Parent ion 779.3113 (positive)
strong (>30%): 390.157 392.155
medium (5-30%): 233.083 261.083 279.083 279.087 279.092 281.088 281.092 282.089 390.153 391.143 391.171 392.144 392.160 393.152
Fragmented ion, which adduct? [2M+H]+. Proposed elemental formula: C20H24ClN3O3. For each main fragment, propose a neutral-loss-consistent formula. 390.157 C20H25ClN3O3+. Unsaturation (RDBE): 10. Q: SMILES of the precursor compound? Cc1ccc(-n2nc(C)c(CC(=O)N3CCCCC3C(=O)O)c2C)cc1Cl. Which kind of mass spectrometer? Bruker timsTOF Pro 2. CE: 60 eV. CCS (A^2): 274.3.
